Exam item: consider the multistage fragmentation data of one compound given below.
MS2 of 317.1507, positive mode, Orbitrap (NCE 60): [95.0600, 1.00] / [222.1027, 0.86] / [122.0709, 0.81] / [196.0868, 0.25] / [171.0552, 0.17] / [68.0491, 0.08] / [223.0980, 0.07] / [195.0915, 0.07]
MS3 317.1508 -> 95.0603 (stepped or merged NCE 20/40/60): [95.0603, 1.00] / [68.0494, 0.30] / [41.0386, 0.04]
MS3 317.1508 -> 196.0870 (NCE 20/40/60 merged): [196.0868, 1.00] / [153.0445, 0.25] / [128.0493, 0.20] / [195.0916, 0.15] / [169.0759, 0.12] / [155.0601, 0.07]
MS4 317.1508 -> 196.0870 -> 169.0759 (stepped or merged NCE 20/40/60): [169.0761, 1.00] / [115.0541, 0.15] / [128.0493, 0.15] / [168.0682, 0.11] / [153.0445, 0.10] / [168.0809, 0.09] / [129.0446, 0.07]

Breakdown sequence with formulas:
C18H17N6+ -(C6H7N3)-> C12H10N3+ -(CHN)-> C11H9N2+
Adduct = [M+H]+
Formula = C18H16N6
Smiles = N#Cc1cc2ccccc2nc1N1CCN(c2ccncn2)CC1
